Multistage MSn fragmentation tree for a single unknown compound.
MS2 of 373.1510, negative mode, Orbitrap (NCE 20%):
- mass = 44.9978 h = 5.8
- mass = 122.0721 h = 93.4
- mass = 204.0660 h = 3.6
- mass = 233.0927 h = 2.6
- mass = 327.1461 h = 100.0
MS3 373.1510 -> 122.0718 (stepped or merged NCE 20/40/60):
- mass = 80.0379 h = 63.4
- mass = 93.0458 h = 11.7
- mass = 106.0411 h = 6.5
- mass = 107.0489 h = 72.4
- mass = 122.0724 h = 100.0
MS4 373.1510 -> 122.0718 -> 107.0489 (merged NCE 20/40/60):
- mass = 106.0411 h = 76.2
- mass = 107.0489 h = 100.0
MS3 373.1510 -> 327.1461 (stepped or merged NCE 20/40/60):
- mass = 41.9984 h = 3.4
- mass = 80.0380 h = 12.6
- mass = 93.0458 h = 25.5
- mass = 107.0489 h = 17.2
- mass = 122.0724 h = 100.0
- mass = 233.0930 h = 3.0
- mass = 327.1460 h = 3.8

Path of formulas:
C18H21N4O5- -(C12H13NO5)-> C6H8N3- -(CH3)-> C5H5N3-
C18H21N4O5- -(CH2O2)-> C17H19N4O3-
1. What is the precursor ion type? [M+HCOO]-
2. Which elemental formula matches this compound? C17H20N4O3
3. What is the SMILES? CCOC(=O)Cc1ccc(NC(=O)N2CCc3nc[nH]c3C2)cc1
4. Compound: ETHYL 2-[4-({1H,4H,5H,6H,7H-IMIDAZO[4,5-C]PYRIDINE-5-CARBONYL}AMINO)PHENYL]ACETATE
